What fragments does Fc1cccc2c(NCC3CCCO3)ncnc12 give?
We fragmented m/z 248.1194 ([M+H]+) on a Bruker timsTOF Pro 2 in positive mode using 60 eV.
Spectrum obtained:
100.019 (30), 102.035 (30), 120.026 (24), 121.033 (77), 127.030 (47), 129.045 (29), 147.036 (100), 148.043 (78), 149.052 (45), 155.036 (27), 156.057 (27), 161.052 (13), 164.063 (22), 167.061 (17), 168.058 (22), 175.068 (23), 176.064 (30), 187.066 (35), 188.063 (40), 202.079 (15)
Collision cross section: 153.3
